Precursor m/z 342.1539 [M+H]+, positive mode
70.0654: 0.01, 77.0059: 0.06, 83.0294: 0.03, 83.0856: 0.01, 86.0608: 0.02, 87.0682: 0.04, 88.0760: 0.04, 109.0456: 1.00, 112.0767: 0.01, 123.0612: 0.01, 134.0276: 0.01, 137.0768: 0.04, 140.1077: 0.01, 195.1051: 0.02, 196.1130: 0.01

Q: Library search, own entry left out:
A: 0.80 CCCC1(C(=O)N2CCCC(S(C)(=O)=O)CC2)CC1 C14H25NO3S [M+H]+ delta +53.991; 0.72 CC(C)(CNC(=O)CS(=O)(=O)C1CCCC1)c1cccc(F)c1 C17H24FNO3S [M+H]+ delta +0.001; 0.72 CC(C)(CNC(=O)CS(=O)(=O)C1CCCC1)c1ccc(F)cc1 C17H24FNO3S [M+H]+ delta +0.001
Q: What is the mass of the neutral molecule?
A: 341.1461
Q: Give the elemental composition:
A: C17H24FNO3S
Q: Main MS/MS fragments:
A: 109.0456 C7H6F+; 88.0760 C4H10NO+; 77.0059 C2H5OS+
Q: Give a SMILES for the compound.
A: CC(C(=O)N(C)C1CCCCC1)S(=O)(=O)Cc1cccc(F)c1
Q: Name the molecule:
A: N-cyclohexyl-2-[(3-fluorophenyl)methanesulfonyl]-N-methylpropanamide
Q: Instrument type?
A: Bruker timsTOF Pro 2
Q: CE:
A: 40 eV
Q: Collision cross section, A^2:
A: 171.3
